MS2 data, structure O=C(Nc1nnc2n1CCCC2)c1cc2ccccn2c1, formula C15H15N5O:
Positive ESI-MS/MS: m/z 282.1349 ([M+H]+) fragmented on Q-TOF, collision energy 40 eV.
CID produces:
**minor [<5%]** 123.0303 [C4H3N4O+]
**moderate [5-30%]** 165.0779 [C7H9N4O+],89.0390
**major [>30%]** 144.0449 [C9H6NO+],116.0500 [C8H6N+]
Collision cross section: 166.9
